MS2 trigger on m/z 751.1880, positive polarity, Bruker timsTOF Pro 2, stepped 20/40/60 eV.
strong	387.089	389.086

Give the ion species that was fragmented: [2M+Na]+. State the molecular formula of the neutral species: C18H18ClFN2O3.
